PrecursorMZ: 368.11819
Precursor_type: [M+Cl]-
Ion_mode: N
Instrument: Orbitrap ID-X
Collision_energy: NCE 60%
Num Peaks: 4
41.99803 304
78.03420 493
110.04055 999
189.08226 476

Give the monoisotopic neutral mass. 333.1489. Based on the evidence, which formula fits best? C17H20FN3O3. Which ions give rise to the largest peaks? 41.99803 CNO-. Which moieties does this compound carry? carboxylic acid; amide; benzene ring; pyrazole; aryl fluoride. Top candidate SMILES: CCc1c(C(=O)NCC(C)CC(=O)O)cnn1-c1ccc(F)cc1.
